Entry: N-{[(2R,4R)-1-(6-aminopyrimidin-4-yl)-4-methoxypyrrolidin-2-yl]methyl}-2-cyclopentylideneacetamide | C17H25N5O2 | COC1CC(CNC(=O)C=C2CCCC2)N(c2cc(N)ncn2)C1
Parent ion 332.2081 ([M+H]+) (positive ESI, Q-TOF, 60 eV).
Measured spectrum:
moderate (5–30 %) at m/z 151.0615	148.0877	131.0608	123.0670	123.0557	121.0764	108.0561	82.0653	77.0389.
intense (> 30 %) at m/z 207.1250	180.1140	175.0987	135.0671	109.0651	81.0703	79.0545.
